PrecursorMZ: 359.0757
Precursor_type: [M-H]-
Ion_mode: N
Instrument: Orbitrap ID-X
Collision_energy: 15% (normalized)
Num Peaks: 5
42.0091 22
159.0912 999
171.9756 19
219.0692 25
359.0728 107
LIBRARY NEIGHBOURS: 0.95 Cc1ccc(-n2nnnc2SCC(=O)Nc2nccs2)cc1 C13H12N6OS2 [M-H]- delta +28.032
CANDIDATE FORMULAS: C15H16N6OS2 (+0.8 ppm), C22H16O3S (+2.7 ppm), C11H16ClF3N4O4 (+4.9 ppm); 66 CHNOPSFCl formulas within 5 ppm
FORMULA: C15H16N6OS2
SMILES: Cc1cc(C)c(-n2nnnc2SCC(=O)Nc2nccs2)c(C)c1
